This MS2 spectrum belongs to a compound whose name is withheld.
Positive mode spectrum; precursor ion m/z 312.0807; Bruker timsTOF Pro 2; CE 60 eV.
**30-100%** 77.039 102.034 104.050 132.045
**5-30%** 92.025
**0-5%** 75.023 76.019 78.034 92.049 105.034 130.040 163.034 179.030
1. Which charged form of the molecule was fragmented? [M+H]+
2. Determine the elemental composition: C16H13N3O2S
3. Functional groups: benzene ring; thiophene; pyrimidine
4. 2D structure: Cc1sc2ncn(Cc3nc4ccccc4o3)c(=O)c2c1C
